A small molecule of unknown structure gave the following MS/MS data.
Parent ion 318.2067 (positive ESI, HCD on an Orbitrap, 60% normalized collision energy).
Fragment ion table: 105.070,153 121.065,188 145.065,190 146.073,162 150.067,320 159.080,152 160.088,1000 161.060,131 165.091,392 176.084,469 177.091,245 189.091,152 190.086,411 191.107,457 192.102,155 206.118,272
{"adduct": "[M+H]+", "formula": "C19H27NO3", "class": "Organoheterocyclic compounds > Tetrahydroisoquinolines", "smiles": "O=C1CC2c3cc(OC)c(OC)cc3CCN2CC1CC(C)C", "name": "Tetrabenazine"}
